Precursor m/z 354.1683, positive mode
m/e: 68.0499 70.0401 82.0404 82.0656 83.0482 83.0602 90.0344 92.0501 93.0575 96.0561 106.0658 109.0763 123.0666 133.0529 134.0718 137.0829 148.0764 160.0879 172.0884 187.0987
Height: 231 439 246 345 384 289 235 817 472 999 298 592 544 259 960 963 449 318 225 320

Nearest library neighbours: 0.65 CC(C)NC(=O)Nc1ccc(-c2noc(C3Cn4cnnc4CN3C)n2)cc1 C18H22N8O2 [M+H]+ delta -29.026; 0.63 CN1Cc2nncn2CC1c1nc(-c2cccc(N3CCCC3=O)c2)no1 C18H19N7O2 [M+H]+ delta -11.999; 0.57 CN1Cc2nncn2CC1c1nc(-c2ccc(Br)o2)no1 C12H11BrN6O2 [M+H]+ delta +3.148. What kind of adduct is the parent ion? [M+H]+. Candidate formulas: C16H23F4NO3 (-1.1 ppm), C11H24ClF4N5O (+1.3 ppm), C17H19N7O2 (+2.8 ppm), C9H23F4N7OS (-3.0 ppm), C10H24N7O5P (+9.5 ppm); 51 CHNOPSFCl formulas within 10 ppm. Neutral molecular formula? C17H19N7O2. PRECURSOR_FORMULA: C17H20N7O2+. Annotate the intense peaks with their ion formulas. 148.0764 C9H10NO+, 137.0829 C6H9N4+, 134.0718 C7H8N3+, 123.0666 C5H7N4+, 96.0561 C4H6N3+, 93.0575 C6H7N+, 92.0501 C6H6N+, 70.0401 C2H4N3+. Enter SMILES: CCC(=O)Nc1cccc(-c2noc(C3Cn4cnnc4CN3C)n2)c1. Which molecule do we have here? N-[3-(5-{7-methyl-5H,6H,7H,8H-[1,2,4]triazolo[4,3-a]pyrazin-6-yl}-1,2,4-oxadiazol-3-yl)phenyl]propanamide. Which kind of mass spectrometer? Bruker timsTOF Pro 2. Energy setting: 60 eV. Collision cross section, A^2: 178.2.
